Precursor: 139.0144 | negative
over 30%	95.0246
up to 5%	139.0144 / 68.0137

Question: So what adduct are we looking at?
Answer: [M-H]-
Question: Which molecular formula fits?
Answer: C5H4N2O3
Question: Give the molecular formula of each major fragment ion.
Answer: 95.0246 C4H3N2O-
Question: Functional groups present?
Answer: carboxylic acid
Question: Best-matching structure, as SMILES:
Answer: O=C(O)c1c[nH]ncc1=O
Question: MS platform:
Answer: Orbitrap ID-X
Question: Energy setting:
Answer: NCE 30%
